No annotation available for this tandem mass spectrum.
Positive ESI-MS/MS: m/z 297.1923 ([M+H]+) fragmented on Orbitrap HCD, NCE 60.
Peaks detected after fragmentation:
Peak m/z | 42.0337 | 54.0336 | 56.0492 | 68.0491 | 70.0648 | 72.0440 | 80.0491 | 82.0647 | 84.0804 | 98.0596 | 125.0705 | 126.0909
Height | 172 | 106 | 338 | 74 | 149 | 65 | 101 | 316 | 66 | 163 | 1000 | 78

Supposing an [M+H]+ ion, M works out to 297.1923 - 1.0073 = 296.1850 Da.
Accurate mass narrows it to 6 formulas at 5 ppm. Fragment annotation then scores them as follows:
C14H24N4O3 +0.6 ppm, 100%
C12H26F2N4S +1.3 ppm, 47%
C11H25FN4O4 -3.2 ppm, 30%
C9H25ClN8O +3.5 ppm, 30%
C8H25N8O2P +4.1 ppm, 58%
Fragment-based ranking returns C14H24N4O3; error = +0.6 ppm, RDBE = 5.
Fragment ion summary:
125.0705 C6H9N2O+, loss of C8H16N2O2
98.0596 C5H8NO+, loss of C9H17N3O2
82.0647 C5H8N+, loss of C9H17N3O3
70.0648 C4H8N+, loss of C10H17N3O3
56.0492 C3H6N+, loss of C11H19N3O3
54.0336 C3H4N+, loss of C11H21N3O3
42.0337 C2H4N+, loss of C12H21N3O3
Fragment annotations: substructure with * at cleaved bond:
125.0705 *C(C)c1nn(C)cc1O
98.0596 *ON1CCC(*)CC1
82.0647 *C1CCN(*)CC1
It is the C14H24N4O3 compound drawn as CON1CCC(CC(=O)NC(C)c2nn(C)cc2O)CC1.
